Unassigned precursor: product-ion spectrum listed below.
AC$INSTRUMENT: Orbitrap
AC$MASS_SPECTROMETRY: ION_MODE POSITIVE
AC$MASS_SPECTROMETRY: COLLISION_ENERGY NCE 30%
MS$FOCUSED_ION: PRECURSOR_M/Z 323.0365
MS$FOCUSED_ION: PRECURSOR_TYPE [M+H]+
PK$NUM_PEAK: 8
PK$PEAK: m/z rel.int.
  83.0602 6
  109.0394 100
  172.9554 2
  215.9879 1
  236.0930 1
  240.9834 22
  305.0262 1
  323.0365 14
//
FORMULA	C13H11ClN4O2S
SMILES	COc1ccc(Cl)c2sc(NC(=O)c3ccnn3C)nc12
